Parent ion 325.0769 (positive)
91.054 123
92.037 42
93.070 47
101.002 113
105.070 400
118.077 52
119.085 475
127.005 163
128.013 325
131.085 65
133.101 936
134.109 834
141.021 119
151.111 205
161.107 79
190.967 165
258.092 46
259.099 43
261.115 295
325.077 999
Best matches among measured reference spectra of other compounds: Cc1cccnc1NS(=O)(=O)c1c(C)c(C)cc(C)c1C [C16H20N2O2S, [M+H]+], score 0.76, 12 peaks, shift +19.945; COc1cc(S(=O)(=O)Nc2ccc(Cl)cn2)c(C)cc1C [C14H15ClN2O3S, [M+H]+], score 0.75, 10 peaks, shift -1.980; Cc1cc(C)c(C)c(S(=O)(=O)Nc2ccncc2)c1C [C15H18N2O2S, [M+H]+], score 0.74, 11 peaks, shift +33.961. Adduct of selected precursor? [M+H]+. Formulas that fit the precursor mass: C11H7F3N8O (+0.4 ppm), C15H17ClN2O2S (-0.9 ppm), C8H17ClN8S2 (-3.1 ppm), C9H17F4N2O2PS (+3.6 ppm), C18H10F2N2O2 (-4.4 ppm); 47 CHNOPSFCl formulas within 5 ppm. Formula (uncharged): C15H17ClN2O2S. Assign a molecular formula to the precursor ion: C15H18ClN2O2S+. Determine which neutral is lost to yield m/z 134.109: C5H4ClN2O2S. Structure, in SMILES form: Cc1cc(C)c(C)c(S(=O)(=O)Nc2ccc(Cl)cn2)c1C. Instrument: Orbitrap ID-X. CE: NCE 20/30/60 merged.
